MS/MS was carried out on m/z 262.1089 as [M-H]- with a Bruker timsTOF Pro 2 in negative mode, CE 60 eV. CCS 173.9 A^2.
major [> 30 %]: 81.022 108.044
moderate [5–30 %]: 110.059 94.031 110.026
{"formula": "C14H17NO4", "smiles": "Cc1oc(CNC(=O)C2CC=CCC2)cc1C(=O)O", "name": "5-{[(cyclohex-3-en-1-yl)formamido]methyl}-2-methylfuran-3-carboxylic acid"}
